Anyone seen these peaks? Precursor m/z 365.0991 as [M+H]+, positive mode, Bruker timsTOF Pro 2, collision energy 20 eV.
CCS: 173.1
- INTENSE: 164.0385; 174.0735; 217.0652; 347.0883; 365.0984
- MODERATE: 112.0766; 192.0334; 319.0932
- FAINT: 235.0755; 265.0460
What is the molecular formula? C14H18F2N2O5S. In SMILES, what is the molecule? O=C(O)C1CCN(S(=O)(=O)NCCOc2ccc(F)cc2F)CC1.
